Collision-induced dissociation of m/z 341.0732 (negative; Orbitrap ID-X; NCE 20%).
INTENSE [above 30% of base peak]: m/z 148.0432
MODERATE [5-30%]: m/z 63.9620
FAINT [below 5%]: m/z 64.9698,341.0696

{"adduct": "[M-H]-", "formula": "C15H19ClN2O3S", "fragments": "148.0432 C5H10NO2S-; 63.9620 O2S-", "groups": "sulfone; urea; benzene ring; aryl chloride", "smiles": "O=C(NC1CCc2c(Cl)cccc21)N1CCCS(=O)(=O)CC1"}
